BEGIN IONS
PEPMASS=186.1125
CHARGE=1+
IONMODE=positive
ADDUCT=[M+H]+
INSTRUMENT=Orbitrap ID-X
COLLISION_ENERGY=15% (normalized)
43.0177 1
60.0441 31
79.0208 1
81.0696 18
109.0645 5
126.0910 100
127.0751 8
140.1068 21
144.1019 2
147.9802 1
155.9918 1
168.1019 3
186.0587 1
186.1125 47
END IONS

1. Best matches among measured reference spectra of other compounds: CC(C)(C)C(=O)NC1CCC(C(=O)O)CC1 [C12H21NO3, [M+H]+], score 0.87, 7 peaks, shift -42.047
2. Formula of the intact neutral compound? C9H15NO3
3. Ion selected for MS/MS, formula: C9H16NO3+
4. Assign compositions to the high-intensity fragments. 140.1068 C8H14NO+, 126.0910 C7H12NO+, 60.0441 C2H6NO+
5. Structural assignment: OC(=O)C1CCC(NC(C)=O)CC1
6. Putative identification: 4-acetamidocyclohexane-1-carboxylic acid
